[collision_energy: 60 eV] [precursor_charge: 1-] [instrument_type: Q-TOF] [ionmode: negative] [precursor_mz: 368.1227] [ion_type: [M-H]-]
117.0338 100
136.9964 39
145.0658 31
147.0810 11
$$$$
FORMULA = C17H18F3N3O3
PRECURSOR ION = C17H17F3N3O3-
SMILES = CC1(CNC(=O)c2cccc(-c3noc(C(F)(F)F)n3)c2)CCOCC1
NAME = N-[(4-methyloxan-4-yl)methyl]-3-[5-(trifluoromethyl)-1,2,4-oxadiazol-3-yl]benzamide
